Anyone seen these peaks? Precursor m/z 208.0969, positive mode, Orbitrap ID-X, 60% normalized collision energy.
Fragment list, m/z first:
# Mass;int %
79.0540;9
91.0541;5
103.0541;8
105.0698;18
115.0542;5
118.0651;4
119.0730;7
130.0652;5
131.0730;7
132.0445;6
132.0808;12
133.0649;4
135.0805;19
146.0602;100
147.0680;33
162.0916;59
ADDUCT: [M+H]+
FORMULA: C11H13NO3
SMILES: COc1cccc2c1CCNC2C(=O)O
